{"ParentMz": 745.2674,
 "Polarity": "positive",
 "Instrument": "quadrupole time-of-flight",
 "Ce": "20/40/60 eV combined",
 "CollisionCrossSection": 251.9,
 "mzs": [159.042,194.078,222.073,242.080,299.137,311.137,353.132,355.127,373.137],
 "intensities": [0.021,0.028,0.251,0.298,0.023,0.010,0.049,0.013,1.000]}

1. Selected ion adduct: [2M+H]+
2. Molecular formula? C17H19F3N2O4
3. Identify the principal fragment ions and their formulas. 373.137 C17H20F3N2O4+
4. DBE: 8
5. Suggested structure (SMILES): CC(C)(C(=O)O)C(=O)NC1CC(=O)N(Cc2ccccc2C(F)(F)F)C1
